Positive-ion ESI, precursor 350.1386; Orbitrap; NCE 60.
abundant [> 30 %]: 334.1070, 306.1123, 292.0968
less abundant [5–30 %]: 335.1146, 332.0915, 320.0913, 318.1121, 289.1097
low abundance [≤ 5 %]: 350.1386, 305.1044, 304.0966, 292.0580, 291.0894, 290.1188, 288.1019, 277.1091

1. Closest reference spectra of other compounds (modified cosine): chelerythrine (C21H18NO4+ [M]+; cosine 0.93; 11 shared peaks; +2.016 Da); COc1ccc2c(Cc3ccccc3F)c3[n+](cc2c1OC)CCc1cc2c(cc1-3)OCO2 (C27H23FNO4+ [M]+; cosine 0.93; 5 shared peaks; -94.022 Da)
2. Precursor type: [M]+
3. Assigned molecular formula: C21H20NO4+
4. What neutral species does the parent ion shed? CH3 (a methyl radical) to 335.1146; CH4O (methanol) to 318.1121
5. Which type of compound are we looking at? Alkaloids and derivatives / Protoberberine alkaloids and derivatives
6. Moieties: methoxy, benzene ring, pyridine
7. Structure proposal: COc1ccc2c(C)c3[n+](cc2c1OC)CCc1cc2c(cc1-3)OCO2
8. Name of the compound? 13-Methylberberine
